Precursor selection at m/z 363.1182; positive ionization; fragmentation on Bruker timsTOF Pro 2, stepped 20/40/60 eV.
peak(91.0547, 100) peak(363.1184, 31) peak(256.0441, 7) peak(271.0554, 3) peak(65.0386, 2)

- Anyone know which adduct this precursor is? [M+H]+
- Formula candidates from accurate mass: C11H19FN8OS2 (+0.5 ppm), C26H15FO (+0.6 ppm), C8H15ClF4N10 (+0.9 ppm), C18H19FN2O3S (+2.4 ppm), C15H23FN2O3S2 (-6.9 ppm); 117 CHNOPSFCl formulas within 10 ppm
- Which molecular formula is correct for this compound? C18H19FN2O3S
- Can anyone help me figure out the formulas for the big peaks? 256.0441 C11H11FNO3S+; 91.0547 C7H7+
- Substructure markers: 91.0547 = benzyl/tropylium
- Rings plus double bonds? 10
- Structure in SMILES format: O=C(NCc1ccccc1)c1ccc(F)c(S(=O)(=O)N2CCCC2)c1
